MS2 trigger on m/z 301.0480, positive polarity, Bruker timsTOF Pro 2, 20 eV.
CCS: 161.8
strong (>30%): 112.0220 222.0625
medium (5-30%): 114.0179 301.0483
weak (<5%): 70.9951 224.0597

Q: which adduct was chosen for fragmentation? [M+H]+
Give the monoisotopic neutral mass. 300.0402
Which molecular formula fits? C12H13FN2O2S2
What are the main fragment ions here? 222.0625 C11H11FN2S+; 112.0220 C5H6NS+
functional_groups: aniline nitrogen, sulfonamide, benzene ring, thiazole, aryl fluoride
Structure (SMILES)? Cc1nc(CN(c2ccc(F)cc2)S(C)(=O)=O)cs1
Substance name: N-(4-fluorophenyl)-N-[(2-methyl-1,3-thiazol-4-yl)methyl]methanesulfonamide
